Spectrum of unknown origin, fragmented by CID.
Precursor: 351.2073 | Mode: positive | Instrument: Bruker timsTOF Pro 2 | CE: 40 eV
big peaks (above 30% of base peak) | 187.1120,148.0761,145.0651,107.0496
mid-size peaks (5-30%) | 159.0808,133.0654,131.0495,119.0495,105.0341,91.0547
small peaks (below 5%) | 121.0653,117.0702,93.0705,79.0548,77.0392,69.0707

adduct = [M+H]+
diagnostic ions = 105.0341 = benzoyl; 91.0547 = benzyl/tropylium; 77.0392 = phenyl
formula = C22H26N2O2
rdbe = 11
smiles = O=C(NCCNC1CC2(CCCC2)Oc2ccccc21)c1ccccc1
